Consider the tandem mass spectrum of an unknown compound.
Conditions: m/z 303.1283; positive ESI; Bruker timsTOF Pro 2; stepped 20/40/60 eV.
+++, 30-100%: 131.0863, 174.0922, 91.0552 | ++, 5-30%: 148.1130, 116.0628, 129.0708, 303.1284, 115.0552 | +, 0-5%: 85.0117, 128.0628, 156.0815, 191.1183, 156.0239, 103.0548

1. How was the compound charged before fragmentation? [M+H]+
2. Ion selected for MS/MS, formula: C15H19N4OS+
3. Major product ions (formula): 174.0922 C11H12NO+, 131.0863 C10H11+, 91.0552 C7H7+
4. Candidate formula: C15H18N4OS
5. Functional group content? urea, benzene ring
6. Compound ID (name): 3-methyl-N-[1-(1,2,3-thiadiazol-4-yl)ethyl]-1,2,3,4-tetrahydroisoquinoline-2-carboxamide
7. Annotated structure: CC(NC(=O)N1Cc2ccccc2CC1C)c1csnn1
